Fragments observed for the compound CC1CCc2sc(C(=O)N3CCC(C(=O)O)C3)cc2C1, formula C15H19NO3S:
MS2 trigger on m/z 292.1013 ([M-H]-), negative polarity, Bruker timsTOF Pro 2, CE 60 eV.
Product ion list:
151.059 [1.00] C9H11S-
109.012 [0.47] C6H5S-
97.012 [0.16] C5H5S-
69.988 [0.07]
125.043 [0.07] C7H9S-
80.980 [0.06] C4HS-
135.027 [0.03] C8H7S-
149.043 [0.02] C9H9S-
